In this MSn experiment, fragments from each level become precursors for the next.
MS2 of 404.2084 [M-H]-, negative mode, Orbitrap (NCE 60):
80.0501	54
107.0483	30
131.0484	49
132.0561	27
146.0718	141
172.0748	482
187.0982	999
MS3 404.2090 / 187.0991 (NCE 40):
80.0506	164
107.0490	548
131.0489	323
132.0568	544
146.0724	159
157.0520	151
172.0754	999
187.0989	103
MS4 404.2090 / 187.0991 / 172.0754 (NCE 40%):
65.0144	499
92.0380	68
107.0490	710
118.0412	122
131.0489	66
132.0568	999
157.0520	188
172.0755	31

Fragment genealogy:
C23H26N5O2-, minus C13H15NO2 gives C10H11N4-, minus CH3 gives C9H8N4-
Formula:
C23H27N5O2
Predicted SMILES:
COc1cccc(CC2CCCN2C(=O)Nc2ccc(-n3nc(C)cc3C)nc2)c1
